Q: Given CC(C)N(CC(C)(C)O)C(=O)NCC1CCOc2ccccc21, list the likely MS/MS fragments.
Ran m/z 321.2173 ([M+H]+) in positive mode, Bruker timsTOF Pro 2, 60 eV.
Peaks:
72.081:80[C4H10N+] 77.039:10[C6H5+] 91.055:100[C7H7+] 107.050:48[C7H7O+] 114.128:13[C7H16N+] 119.086:16[C9H11+] 132.058:25[C9H8O+] 147.081:15[C10H11O+]
CCS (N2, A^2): 174.5
